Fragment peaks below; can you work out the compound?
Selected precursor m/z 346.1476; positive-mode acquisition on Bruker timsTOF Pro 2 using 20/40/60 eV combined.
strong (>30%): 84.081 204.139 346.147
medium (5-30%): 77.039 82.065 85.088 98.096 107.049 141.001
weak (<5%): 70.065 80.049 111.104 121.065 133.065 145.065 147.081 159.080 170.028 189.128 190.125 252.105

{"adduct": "[M+H]+", "precursor_ion": "C19H24NO3S+", "formula": "C19H23NO3S", "rdbe": "9", "smiles": "O=S(=O)(c1ccccc1)N1CCC(CCc2ccc(O)cc2)CC1", "name": "4-{2-[1-(benzenesulfonyl)piperidin-4-yl]ethyl}phenol"}
